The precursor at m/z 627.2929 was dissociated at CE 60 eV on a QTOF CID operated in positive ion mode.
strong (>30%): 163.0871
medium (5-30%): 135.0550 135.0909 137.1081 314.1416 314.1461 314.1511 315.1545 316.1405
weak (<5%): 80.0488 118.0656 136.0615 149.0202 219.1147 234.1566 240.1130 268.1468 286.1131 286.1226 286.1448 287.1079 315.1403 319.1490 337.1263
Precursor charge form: [2M+H]+. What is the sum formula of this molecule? C17H19N3O3. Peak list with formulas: 314.1511 C17H20N3O3+, 163.0871 C9H11N2O+, 137.1081 C8H13N2+. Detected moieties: carboxylic acid; amide; benzene ring; pyrazole. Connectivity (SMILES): C1CC1c1nn(CC)cc1C(=O)Nc1ccc(CC(=O)O)cc1.
